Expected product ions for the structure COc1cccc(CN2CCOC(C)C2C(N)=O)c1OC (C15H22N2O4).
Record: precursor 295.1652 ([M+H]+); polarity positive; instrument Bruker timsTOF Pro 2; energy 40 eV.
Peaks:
dominant, 30-100%: m/z 136.053
intermediate, 5-30%: m/z 135.045	91.055	151.076
minor, 0-5%: m/z 123.081	121.066
